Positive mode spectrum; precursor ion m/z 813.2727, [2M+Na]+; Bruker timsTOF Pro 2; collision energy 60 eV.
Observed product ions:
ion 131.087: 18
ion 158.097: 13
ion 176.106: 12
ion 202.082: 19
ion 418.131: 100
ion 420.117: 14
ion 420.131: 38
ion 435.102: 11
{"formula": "C22H22ClN3O2", "smiles": "O=C(NCCc1c[nH]c2cc(Cl)ccc12)N1CCC2(C1)OCc1ccccc12"}
